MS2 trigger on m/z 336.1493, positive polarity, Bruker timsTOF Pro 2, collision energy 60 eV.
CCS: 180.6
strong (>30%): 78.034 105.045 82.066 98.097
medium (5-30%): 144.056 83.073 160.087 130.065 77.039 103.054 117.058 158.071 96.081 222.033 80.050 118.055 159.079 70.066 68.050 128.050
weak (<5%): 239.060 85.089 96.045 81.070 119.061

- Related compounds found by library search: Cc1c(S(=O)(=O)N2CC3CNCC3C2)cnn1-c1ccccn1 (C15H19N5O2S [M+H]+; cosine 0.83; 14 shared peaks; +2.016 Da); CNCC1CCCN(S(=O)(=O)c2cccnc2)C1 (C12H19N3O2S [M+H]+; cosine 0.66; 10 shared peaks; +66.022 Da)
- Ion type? [M+H]+
- Molecular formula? C15H21N5O2S
- Major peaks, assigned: 160.087 C9H10N3+; 158.071 C9H8N3+; 144.056 C8H6N3+; 98.097 C6H12N+; 96.081 C6H10N+; 83.073 C5H9N+; 82.066 C5H8N+; 78.034 C5H4N+
- Structure, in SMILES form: Cc1c(S(=O)(=O)NC2CCNC2(C)C)cnn1-c1ccccn1
